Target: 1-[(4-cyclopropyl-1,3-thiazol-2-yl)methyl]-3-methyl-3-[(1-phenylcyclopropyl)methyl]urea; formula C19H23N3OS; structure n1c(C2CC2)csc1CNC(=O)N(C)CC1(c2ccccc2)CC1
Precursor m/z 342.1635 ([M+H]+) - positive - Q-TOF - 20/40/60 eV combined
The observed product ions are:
tall (above 30% of base peak) | 91.0547 [C7H7+]; 131.0855 [C10H11+]; 138.0377 [C7H8NS+]; 162.1283 [C11H16N+]; 181.0436 [C8H9N2OS+]
medium (5-30%) | 97.0111; 98.0185; 103.0547 [C8H7+]; 111.0262; 116.0622 [C9H8+]; 129.0702 [C10H9+]; 188.1074 [C12H14NO+]; 342.1635 [C19H24N3OS+]
short (below 5%) | 77.0392 [C6H5+]; 94.0659 [C6H8N+]; 110.0064 [C5H4NS+]; 110.0190 [C6H6S+]; 115.0547 [C9H7+]; 160.0759 [C10H10NO+]; 160.1124 [C11H14N+]
